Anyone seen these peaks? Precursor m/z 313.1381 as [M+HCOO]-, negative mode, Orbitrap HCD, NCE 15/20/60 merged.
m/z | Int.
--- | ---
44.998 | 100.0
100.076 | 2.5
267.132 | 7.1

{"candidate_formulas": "C11H19F3N2O2 (+0.1 ppm), C12H23F2O2P (-1.8 ppm), C16H22ClF (+1.8 ppm), C9H24N4OS2 (+2.8 ppm); 8 CHNOPSFCl formulas within 5 ppm", "formula": "C11H19F3N2O2", "precursor_ion": "C12H20F3N2O4-", "groups": "alcohol; urea; trifluoromethyl", "smiles": "CCC1(O)CN(C(=O)NC(C(C)C)C(F)(F)F)C1"}
